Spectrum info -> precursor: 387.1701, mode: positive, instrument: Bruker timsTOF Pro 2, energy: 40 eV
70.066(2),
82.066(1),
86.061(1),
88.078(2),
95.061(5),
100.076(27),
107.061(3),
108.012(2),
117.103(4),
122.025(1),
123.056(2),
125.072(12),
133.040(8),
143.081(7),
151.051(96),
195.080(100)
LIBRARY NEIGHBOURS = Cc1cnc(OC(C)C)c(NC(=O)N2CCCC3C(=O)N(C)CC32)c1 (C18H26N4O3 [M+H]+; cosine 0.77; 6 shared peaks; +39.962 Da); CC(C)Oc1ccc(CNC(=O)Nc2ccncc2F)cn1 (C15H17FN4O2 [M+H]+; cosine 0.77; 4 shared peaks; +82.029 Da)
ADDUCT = [M+H]+
FORMULA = C16H26N4O5S
DIAGNOSTIC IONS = 100.076 = methylene-morpholinium
SMILES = Cc1cnc(OC(C)C)c(NC(=O)N2CCOCC2CNS(C)(=O)=O)c1
